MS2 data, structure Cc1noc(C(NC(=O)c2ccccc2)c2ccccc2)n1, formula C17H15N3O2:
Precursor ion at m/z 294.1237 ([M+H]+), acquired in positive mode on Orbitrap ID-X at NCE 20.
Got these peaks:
<peaks>
- 105.0334 | 100 [C7H5O+],
- 132.0444 | 33 [C8H6NO+],
- 145.0760 | 14 [C9H9N2+],
- 173.0711 | 35 [C10H9N2O+],
- 210.0916 | 9 [C14H12NO+]
</peaks>
